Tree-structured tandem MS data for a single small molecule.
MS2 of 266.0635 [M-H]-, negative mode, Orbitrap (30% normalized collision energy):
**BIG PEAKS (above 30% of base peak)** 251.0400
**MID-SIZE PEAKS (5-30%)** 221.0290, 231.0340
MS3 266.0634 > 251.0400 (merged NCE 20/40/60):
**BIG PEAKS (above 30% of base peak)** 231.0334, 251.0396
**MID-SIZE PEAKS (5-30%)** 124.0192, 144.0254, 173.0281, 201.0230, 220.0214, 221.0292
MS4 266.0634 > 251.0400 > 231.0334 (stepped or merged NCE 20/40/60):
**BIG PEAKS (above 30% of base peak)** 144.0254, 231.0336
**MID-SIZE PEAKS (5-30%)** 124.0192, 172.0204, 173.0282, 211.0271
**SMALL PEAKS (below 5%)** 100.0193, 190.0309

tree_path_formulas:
C13H10F2NO3- -(CH3)-> C12H7F2NO3- -(FH)-> C12H6FNO3-
1. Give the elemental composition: C13H11F2NO3
2. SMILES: COc1c(C(=O)OC)c[nH]c1-c1ccc(F)cc1F
